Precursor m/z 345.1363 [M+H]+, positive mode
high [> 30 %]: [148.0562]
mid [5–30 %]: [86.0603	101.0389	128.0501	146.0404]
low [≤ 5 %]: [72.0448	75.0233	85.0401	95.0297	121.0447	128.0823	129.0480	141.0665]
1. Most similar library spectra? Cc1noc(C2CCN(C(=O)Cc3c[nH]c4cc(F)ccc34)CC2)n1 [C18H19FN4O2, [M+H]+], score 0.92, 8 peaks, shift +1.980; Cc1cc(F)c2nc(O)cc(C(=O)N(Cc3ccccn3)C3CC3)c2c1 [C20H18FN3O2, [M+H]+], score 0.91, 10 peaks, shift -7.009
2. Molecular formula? C17H17FN4O3
3. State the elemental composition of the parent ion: C17H18FN4O3+
4. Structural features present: amide; benzene ring; indole; morpholine; aryl fluoride
5. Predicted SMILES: C1C(c2nnc(C)o2)OCCN1C(=O)Cc1c[nH]c2ccc(F)cc12
6. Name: 2-(5-fluoro-1H-indol-3-yl)-1-[2-(5-methyl-1,3,4-oxadiazol-2-yl)morpholin-4-yl]ethan-1-one
7. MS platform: Bruker timsTOF Pro 2
8. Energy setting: 60 eV
9. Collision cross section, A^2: 170.0
